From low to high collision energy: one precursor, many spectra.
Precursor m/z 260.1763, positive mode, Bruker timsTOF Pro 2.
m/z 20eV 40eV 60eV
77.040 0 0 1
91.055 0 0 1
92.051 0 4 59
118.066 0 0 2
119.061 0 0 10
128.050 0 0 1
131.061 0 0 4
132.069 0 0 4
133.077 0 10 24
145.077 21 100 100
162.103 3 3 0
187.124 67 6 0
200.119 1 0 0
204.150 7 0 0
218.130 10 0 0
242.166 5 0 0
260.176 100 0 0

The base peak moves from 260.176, C15H22N3O+, at the lowest energy to 145.077, C9H9N2+, at the highest.
Precursor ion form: [M+H]+. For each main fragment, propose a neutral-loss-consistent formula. 187.124 C12H15N2+; 145.077 C9H9N2+; 133.077 C8H9N2+. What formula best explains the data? C15H21N3O. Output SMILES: CCC(=O)NCCc1nc2ccccc2n1C(C)C.
